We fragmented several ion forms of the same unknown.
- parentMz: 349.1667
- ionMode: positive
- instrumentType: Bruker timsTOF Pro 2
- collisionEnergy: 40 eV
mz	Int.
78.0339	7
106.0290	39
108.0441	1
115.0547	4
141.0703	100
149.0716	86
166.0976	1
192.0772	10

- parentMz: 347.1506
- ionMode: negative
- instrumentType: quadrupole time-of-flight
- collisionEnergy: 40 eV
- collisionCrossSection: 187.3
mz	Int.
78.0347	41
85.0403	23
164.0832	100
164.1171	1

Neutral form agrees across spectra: 348.1594 from 349.1667 as [M+H]+; 348.1579 from 347.1506 as [M-H]-.
{"formula": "C20H20N4O2", "fragments": "from the [M-H]- precursor, 164.0832 C8H10N3O-; 85.0403 C3H5N2O-; 78.0347 C5H4N-", "smiles": "O=C(NCCNC(=O)c1cccnc1)NCc1ccc2ccccc2c1"}
